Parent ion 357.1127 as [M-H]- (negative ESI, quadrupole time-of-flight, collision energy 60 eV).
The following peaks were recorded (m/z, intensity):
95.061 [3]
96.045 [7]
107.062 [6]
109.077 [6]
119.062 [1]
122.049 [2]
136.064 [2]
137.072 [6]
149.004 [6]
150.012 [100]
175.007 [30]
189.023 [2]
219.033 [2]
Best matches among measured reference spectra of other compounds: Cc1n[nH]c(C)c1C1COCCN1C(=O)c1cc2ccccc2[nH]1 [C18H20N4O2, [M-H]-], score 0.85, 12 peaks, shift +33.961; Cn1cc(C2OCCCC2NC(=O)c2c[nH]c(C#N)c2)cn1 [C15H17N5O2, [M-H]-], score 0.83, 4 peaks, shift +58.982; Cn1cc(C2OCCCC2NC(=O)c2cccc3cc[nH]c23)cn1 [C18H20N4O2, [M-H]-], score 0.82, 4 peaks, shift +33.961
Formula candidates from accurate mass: C18H19ClN4O2 (+0.9 ppm), C15H28ClFO2S2 (-1.0 ppm), C21H17F3O2 (+5.3 ppm), C13H21F3N2O4S (+7.2 ppm); 95 CHNOPSFCl formulas within 10 ppm
Composition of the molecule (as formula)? C18H19ClN4O2
What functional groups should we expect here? amide; benzene ring; indole; morpholine; pyrazole; aryl chloride
Structure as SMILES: Cc1n[nH]c(C)c1C1COCCN1C(=O)c1[nH]c2ccccc2c1Cl
